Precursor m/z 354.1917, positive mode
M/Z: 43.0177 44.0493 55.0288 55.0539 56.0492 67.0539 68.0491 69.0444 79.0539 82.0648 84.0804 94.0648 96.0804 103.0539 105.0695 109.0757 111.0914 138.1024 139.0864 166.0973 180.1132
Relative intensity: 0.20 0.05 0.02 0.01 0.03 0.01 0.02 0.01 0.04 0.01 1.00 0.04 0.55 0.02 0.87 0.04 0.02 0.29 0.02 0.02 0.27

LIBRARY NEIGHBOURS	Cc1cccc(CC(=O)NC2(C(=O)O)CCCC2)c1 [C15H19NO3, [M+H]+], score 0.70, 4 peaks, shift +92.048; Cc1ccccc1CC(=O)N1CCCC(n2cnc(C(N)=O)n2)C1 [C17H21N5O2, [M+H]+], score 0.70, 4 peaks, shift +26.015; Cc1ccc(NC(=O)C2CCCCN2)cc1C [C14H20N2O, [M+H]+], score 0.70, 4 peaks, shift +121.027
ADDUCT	[M+H]+
NEUTRAL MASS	353.1852
FORMULA	C19H23N5O2
FRAGMENTS	180.1132 C9H14N3O+; 138.1024 C7H12N3+; 105.0695 C8H9+; 96.0804 C6H10N+; 84.0804 C5H10N+
DIAGNOSTIC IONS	84.0804 = tetrahydropyridinium (piperidine type)
GROUPS	tertiary amine; benzene ring; piperidine
SMILES	Cc1ccc(Cc2noc(CN3CCCCC3c3nc(C)no3)n2)cc1
NAME	3-methyl-5-(1-{[3-(4-methylbenzyl)-1,2,4-oxadiazol-5-yl]methyl}-2-piperidyl)-1,2,4-oxadiazole
INSTRUMENT	Orbitrap ID-X
COLLISION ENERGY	NCE 60
